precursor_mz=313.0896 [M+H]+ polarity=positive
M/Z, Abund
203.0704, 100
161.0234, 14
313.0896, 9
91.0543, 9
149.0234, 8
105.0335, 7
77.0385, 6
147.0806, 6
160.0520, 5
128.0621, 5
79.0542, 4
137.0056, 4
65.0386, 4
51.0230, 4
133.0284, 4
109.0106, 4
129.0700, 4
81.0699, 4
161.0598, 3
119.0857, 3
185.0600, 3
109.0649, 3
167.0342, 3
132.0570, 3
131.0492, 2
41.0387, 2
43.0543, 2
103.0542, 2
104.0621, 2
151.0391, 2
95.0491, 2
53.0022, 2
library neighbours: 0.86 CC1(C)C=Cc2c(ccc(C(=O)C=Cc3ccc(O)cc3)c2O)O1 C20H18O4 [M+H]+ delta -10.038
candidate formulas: C12H15F3O6 (+0.8 ppm), C18H16O3S (+1.0 ppm), C11H16N6OS2 (-1.2 ppm), C13H23Cl2O2P (+3.4 ppm), C11H10F6N4 (+4.4 ppm); 31 CHNOPSFCl formulas within 5 ppm
formula: C18H16O3S
precursor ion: C18H17O3S+
fragments: 203.0704 C12H11O3+, 161.0234 C9H5O3+, 160.0520 C10H8O2+, 147.0806 C10H11O+, 128.0621 C10H8+, 105.0335 C7H5O+, 91.0543 C7H7+, 77.0385 C6H5+
diagnostic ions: 105.0335 = benzoyl, 91.0543 = benzyl/tropylium, 77.0385 = phenyl
rdbe: 11
smiles: CC1(C)C=Cc2c(ccc(C(=O)C=Cc3cccs3)c2O)O1
name: SYP-5
instrument: Orbitrap ID-X, MSn scans merged into one pseudo-MS2
collision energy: stepped or merged NCE 20/30/40/60
